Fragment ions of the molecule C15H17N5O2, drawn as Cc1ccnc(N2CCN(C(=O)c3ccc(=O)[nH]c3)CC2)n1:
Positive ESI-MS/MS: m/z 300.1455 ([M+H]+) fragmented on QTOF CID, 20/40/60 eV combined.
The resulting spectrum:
* 300.146 -> 33 C15H18N5O2+
* 179.130 -> 77 C9H15N4+
* 162.103 -> 2 C9H12N3+
* 136.087 -> 44 C7H10N3+
* 122.024 -> 100 C6H4NO2+
* 110.072 -> 2 C5H8N3+
* 94.029 -> 24 C5H4NO+
* 93.045 -> 2 C5H5N2+
* 66.034 -> 3 C4H4N+
CCS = 168.1
